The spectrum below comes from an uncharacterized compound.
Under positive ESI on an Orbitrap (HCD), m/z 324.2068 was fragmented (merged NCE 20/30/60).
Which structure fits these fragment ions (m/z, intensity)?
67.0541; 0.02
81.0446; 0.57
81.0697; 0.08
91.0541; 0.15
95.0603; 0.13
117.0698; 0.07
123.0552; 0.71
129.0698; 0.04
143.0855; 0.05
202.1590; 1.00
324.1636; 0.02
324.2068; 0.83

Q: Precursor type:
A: [M+H]+
Q: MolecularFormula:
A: C20H25N3O
Q: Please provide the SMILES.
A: O=C(CCc1ncc[nH]1)N1C2CCC1CC(Cc1ccccc1)C2
